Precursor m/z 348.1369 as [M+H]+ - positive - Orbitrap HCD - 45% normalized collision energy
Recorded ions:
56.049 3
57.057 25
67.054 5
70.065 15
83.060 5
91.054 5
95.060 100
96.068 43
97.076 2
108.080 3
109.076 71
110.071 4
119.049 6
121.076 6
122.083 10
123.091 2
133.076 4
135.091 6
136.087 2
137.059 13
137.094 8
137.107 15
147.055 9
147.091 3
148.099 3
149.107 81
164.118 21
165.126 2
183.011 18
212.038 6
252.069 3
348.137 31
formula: C17H21N3O3S
smiles: CC(=O)c1cccc(S(=O)(=O)N2CCCC(c3ccn(C)n3)C2)c1
